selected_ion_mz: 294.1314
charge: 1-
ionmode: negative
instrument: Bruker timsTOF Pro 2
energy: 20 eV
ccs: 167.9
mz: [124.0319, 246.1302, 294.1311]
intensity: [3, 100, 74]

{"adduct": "[M-H]-", "formula": "C16H19F2NO2", "precursor_ion": "C16H18F2NO2-", "fragments": "246.1302 C15H17FNO-", "rdbe": "7", "groups": "carboxylic acid; tertiary amine; benzene ring; pyrrolidine; aryl fluoride", "smiles": "O=C(O)C1CC2CCCCC2N1Cc1ccc(F)cc1F"}
